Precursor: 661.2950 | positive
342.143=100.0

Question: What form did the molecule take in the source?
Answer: [2M+Na]+
Question: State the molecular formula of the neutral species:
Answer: C16H21N3O4
Question: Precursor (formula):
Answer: C32H42N6NaO8+
Question: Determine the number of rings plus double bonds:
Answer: 8
Question: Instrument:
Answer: Bruker timsTOF Pro 2
Question: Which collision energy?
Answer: 40 eV
Question: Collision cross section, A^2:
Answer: 249.2
